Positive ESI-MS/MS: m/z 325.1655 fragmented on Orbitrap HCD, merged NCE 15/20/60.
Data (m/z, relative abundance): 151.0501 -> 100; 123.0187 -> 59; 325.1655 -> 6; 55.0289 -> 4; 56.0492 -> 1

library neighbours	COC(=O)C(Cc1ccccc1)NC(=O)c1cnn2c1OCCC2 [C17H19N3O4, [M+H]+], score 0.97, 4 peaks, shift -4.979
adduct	[M+H]+
neutral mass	324.1586
formula	C18H20N4O2
precursor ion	C18H21N4O2+
smiles	O=C(c1cnn2c1OCCC2)N1CCN(C2CC2)c2ccccc21
